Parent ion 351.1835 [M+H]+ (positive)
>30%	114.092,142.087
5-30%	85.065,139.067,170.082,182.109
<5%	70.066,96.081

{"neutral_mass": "350.1754", "formula": "C17H23FN4O3", "smiles": "C1CN(c2ncccc2F)CCN1C(=O)CN1CCCCC(O)C1=O", "instrument": "Bruker timsTOF Pro 2", "collision_energy": "40 eV", "ccs": "172.2"}
